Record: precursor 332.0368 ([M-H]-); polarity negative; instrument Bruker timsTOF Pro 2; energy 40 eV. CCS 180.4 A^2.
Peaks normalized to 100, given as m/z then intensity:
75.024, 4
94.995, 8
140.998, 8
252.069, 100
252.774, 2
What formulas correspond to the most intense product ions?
252.069 C12H14NO3S-; 75.024 C6H3-
Composition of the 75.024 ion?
C6H3-
For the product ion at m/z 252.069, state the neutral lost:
CHClO2
Suggest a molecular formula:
C13H16ClNO5S
Unsaturation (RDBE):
6
Write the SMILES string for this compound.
COCC(NS(=O)(=O)c1ccc(C(=O)O)c(Cl)c1)C1CC1
